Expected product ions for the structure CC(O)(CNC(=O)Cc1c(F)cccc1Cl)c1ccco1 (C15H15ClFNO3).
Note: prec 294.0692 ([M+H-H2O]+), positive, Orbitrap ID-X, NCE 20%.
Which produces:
strong (>30%): 124.0753 [C7H10NO+]
medium (5-30%): 96.0803 [C6H10N+] 143.0055 [C7H5ClF+] 294.0695 [C15H14ClFNO2+]
weak (<5%): 83.0487 [C5H7O+]
